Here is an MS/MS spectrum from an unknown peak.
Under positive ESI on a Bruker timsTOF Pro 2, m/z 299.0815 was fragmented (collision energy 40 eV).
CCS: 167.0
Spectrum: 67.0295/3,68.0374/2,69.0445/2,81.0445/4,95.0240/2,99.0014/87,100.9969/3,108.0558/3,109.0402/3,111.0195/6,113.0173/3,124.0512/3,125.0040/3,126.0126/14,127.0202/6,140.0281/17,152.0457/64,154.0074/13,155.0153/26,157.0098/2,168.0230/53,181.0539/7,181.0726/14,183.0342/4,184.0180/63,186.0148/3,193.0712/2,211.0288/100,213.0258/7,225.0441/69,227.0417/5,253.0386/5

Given [M+H]+, one obtains M = 299.0815 - 1.0073 = 298.0742 Da.
Formula: C11H14N4O4S, +2.2 ppm, RDBE 7 (one of 54 candidates at 10 ppm).
Diagnostic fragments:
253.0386 C9H9N4O3S+, loss of ethanol (C2H6O)
225.0441 C8H9N4O2S+, loss of C3H6O2
211.0288 C7H7N4O2S+, loss of C4H8O2
183.0342 C6H7N4OS+, loss of C5H8O3
181.0726 C7H9N4O2+, loss of C4H6O2S
181.0539 C7H9N4S+, loss of C4H6O4
Note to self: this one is CCOC(=O)CSc1nc2c([nH]1)c(=O)n(C)c(=O)n2C, C11H14N4O4S.
